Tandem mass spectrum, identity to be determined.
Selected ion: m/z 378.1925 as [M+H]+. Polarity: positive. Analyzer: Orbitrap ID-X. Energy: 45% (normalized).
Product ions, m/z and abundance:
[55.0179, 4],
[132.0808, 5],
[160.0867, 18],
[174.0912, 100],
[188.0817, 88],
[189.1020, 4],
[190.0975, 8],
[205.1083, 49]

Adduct [M+H]+ -> M = 378.1925 - 1.0073 = 377.1852 Da
Exam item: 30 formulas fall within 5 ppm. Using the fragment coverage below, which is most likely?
C21H23N5O2 +0.1 ppm, 100%
C16H24ClN9 +2.4 ppm, 99%
C15H29Cl2N7 -2.5 ppm, 90%
C18H24FN5O3 -2.9 ppm, 100%
Candidate C21H23N5O2 preferred (+0.1 ppm, RDBE 13); candidates such as C18H24FN5O3 achieve the same coverage only with more heteroatom kinds.
Fragment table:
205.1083 C10H13N4O+, loss of C11H11NO
190.0975 C10H12N3O+, loss of C11H12N2O
189.1020 C11H13N2O+, loss of C10H11N3O
188.0817 C10H10N3O+, loss of C11H14N2O
174.0912 C11H12NO+, loss of C10H12N4O
160.0867 C9H10N3+, loss of C12H14N2O2
132.0808 C9H10N+, loss of C12H14N4O2
Parts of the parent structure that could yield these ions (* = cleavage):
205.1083 *NC(=O)c1cc2c(C)nn(C)c2nc1C
190.0975 *C(=O)c1cc2c(C)nn(C)c2nc1C
189.1020 *NC(C)c1ccc2c(c1)CCC(=O)N2
188.0817 *C(=O)c1cc2c(C)nn(C)c2nc1C
Hence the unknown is Cc1nc2c(cc1C(=O)NC(C)c1ccc3c(c1)CCC(=O)N3)c(C)nn2C, corresponding to C21H23N5O2.
